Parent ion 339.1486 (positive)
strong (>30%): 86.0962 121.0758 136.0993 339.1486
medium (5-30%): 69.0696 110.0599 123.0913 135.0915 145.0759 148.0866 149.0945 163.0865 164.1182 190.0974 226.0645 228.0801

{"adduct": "[M+H]+", "formula": "C15H22N4O3S", "precursor_ion": "C15H23N4O3S+", "fragments": "136.0993 C8H12N2+, 121.0758 C7H9N2+, 86.0962 C5H12N+", "groups": "aniline nitrogen, sulfonamide, urea, benzene ring", "smiles": "Cc1cc2c(cc1NC(=O)NC1CCCC1)N(C)S(=O)(=O)N2C", "instrument": "Orbitrap ID-X, MSn scans merged into one pseudo-MS2", "collision_energy": "NCE 20/30/40/60 merged"}
